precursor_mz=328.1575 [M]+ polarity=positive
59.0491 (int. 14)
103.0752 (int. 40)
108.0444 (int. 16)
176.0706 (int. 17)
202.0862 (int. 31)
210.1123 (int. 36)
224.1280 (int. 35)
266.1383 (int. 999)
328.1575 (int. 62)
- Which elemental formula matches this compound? C16H26NO4S+
- What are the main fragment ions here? 266.1383 C14H20NO4+, 210.1123 C11H16NO3+, 103.0752 C5H11O2+
- Molecule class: Phenol ethers
- Functional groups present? amide, alcohol, benzene ring
- Connectivity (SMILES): c1cc(NC(=O)CC[S+](C)C)ccc1OCC(O)COCC
- Library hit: Suplatast
- MS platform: Orbitrap ID-X
- Energy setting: 20% (normalized)
